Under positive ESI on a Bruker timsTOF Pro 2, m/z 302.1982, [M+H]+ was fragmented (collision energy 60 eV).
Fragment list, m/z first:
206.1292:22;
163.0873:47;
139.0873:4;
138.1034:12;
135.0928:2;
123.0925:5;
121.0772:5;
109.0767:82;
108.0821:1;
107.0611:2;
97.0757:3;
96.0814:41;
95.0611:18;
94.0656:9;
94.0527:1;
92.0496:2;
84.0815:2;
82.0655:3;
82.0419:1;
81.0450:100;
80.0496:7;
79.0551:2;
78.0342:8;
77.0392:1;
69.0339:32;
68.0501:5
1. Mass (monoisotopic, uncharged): 301.1903
2. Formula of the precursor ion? C16H24N5O+
3. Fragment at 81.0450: C4H5N2+
4. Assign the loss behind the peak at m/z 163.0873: C7H13N3
5. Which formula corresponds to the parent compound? C16H23N5O
6. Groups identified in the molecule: tertiary amine, piperidine, imidazole
7. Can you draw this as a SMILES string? CCn1ccnc1CN1CCCC(c2noc(C3CC3)n2)C1
